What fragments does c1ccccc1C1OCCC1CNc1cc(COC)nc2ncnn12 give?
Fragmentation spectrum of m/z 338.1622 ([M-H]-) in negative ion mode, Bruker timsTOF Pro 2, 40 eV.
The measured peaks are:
+ (below 5%) at m/z 83.037 105.034 [C7H5O-] 135.032 136.051 160.061 190.073 [C8H8N5O-].
++ (5-30%) at m/z 134.047 [C5H4N5-] 136.039 162.042 [C6H4N5O-] 163.062 [C7H7N4O-] 338.164 [C18H20N5O2-].
+++ (above 30% of base peak) at m/z 163.050 178.074 [C7H8N5O-].
Collision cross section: 186.4
